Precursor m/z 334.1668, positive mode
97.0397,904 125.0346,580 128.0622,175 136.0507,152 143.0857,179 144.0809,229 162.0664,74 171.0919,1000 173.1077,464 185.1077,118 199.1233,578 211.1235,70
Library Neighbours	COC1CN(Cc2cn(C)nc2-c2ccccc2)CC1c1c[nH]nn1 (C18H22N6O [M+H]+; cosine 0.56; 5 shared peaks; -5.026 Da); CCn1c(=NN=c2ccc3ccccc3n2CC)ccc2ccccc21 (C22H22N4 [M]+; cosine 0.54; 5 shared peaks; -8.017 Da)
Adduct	[M+H]+
Candidate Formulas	C11H21ClFN9 (+0.8 ppm), C19H19N5O (+1.7 ppm), C16H20FN5O2 (-1.7 ppm), C13H26F3NO3S (+2.9 ppm), C11H23F4N5S (-4.5 ppm); 19 CHNOPSFCl formulas within 5 ppm
Formula	C19H19N5O
Precursor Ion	C19H20N5O+
Groups	amide, benzene ring, pyrazole
Smiles	Cc1ccc(-c2cc3n(n2)CCCN(C(=O)c2cnccn2)C3)cc1
Name	2-[2-(4-METHYLPHENYL)-4H,5H,6H,7H,8H-PYRAZOLO[1,5-A][1,4]DIAZEPINE-5-CARBONYL]PYRAZINE
Instrument	Orbitrap ID-X
Collision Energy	60% (normalized)
